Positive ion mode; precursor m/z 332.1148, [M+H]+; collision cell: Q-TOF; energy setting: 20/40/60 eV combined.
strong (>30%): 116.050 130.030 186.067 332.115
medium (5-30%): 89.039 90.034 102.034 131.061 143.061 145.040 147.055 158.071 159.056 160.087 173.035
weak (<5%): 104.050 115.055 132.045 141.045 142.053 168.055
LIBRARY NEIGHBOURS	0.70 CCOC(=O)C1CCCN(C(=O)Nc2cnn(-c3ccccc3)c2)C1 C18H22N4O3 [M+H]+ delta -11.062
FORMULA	C18H13N5O2
FRAGMENTS	186.067 C10H8N3O+, 145.040 C8H5N2O+, 131.061 C8H7N2+, 130.030 C8H4NO+, 90.034 C6H4N+
NAME	4-oxo-N-[3-(1H-pyrazol-4-yl)phenyl]-3,4-dihydrophthalazine-1-carboxamide
SMILES	O=C(Nc1cccc(-c2cn[nH]c2)c1)c1n[nH]c(=O)c2ccccc12
